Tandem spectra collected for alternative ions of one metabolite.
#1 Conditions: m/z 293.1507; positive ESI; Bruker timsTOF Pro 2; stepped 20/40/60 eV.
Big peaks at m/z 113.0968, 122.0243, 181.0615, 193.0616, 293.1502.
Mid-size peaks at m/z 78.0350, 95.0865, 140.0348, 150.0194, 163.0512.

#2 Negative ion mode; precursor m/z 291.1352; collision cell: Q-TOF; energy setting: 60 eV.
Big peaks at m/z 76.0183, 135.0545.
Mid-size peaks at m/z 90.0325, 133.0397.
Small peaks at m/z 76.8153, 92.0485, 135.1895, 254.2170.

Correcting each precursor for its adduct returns 292.1434 from 293.1507 as [M+H]+, 292.1425 from 291.1352 as [M-H]-.
FORMULA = C15H20N2O4
FRAGMENTS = from the [M-H]- precursor, 135.0545 C7H7N2O-; 133.0397 C7H5N2O-; 76.0183 C5H2N-
SMILES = CN(CCC1CCOCC1)C(=O)c1ccc(C(=O)O)cn1
